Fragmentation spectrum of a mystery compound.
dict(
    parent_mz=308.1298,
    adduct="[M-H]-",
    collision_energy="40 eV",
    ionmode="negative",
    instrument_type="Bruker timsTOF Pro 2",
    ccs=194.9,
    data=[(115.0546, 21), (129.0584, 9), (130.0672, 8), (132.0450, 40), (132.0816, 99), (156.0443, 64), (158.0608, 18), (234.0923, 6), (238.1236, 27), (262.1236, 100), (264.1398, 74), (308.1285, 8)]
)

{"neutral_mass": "309.1365", "precursor_ion": "C19H18NO3-", "fragments": "264.1398 C18H18NO-, 262.1236 C18H16NO-, 238.1236 C16H16NO-, 158.0608 C10H8NO-, 156.0443 C10H6NO-, 132.0816 C9H10N-, 132.0450 C8H6NO-, 115.0546 C9H7-", "formula": "C19H19NO3", "rdbe": "11", "smiles": "CCc1ccccc1C(=O)Nc1ccc(C2CC2C(=O)O)cc1"}
